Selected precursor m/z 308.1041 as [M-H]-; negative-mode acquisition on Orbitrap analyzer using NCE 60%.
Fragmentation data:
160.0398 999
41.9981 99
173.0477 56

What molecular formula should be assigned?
C17H15N3O3
Major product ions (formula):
173.0477 C10H7NO2-, 160.0398 C9H6NO2-, 41.9981 CNO-
What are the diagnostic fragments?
41.9981 = cyanate
Predicted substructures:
amide; imide; benzene ring; pyridine
2D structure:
Cc1ccc2c(c1)C(=O)N(C(C)C(=O)Nc1cccnc1)C2=O
